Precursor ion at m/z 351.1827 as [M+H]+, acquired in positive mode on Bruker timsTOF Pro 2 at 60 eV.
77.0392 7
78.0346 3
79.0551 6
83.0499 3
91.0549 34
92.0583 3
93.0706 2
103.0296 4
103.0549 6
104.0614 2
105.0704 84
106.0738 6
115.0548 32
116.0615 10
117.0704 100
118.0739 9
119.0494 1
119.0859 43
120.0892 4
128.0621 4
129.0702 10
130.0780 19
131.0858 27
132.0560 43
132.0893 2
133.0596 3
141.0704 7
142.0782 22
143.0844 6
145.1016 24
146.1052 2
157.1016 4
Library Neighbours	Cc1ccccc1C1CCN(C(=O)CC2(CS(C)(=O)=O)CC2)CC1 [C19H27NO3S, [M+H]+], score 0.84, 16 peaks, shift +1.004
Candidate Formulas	C17H23FN4O3 (0.0 ppm), C14H27ClF4N2O (+1.8 ppm), C12H24ClFN8O (+2.5 ppm), C20H22N4O2 (+3.3 ppm), C11H25F3N4O5 (-6.5 ppm); 43 CHNOPSFCl formulas within 10 ppm
Formula	C20H22N4O2
Fragments	132.0560 C7H6N3+; 119.0859 C9H11+; 117.0704 C9H9+; 105.0704 C8H9+; 91.0549 C7H7+
Rdbe	12
Smiles	Cc1ccc(C2(C(=O)NCc3nc4cccnc4[nH]3)CCOCC2)cc1
